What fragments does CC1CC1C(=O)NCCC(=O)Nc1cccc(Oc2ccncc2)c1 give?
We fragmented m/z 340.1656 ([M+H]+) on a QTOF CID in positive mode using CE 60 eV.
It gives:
above 30% of base peak | 83.0492 [C5H7O+], 96.0445 [C5H6NO+], 187.0872 [C11H11N2O+]
5-30% | 92.0496 [C6H6N+], 115.0544, 142.0655 [C10H8N+], 143.0721, 159.0921 [C10H11N2+], 170.0610 [C11H8NO+], 185.0715 [C11H9N2O+], 186.0793 [C11H10N2O+], 241.0976 [C14H13N2O2+]
